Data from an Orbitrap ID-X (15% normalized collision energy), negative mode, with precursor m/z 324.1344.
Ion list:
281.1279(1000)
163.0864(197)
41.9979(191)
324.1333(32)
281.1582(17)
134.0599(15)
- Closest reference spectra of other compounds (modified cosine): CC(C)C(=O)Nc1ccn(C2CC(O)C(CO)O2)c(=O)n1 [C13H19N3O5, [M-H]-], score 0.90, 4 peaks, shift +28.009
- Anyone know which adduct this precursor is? [M-H]-
- Formulas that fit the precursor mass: C12H20N7O2P (+0.2 ppm), C13H20ClN7O (-0.3 ppm), C10H23N5O5S (-1.0 ppm), C18H22ClF2N (+2.4 ppm), C18H19N3O3 (-3.0 ppm); 19 CHNOPSFCl formulas within 5 ppm
- Identify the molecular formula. C18H19N3O3
- Identify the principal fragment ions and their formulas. 281.1279 C17H17N2O2-, 163.0864 C9H11N2O-, 41.9979 CNO-
- List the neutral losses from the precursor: CHNO (isocyanic acid) to 281.1279
- Motif-indicating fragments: 41.9979 = cyanate
- Connectivity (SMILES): CN(C)C(=O)c1cccc(NC(=O)NC2COc3ccccc32)c1
